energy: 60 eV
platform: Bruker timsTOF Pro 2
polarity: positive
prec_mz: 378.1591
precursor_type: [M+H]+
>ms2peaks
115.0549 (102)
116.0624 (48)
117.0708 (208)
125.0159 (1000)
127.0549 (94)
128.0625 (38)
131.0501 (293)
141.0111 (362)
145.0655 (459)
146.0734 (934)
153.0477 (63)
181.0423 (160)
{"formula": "C19H24ClN3O3", "smiles": "CC(C)(C)c1noc(CCC(=O)NC2CCCOc3cc(Cl)ccc32)n1"}
